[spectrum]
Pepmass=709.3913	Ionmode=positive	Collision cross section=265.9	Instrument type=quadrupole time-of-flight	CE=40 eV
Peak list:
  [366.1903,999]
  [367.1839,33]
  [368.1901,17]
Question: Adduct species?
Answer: [2M+Na]+
Question: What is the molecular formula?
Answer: C18H25N5O2
Question: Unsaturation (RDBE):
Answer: 9
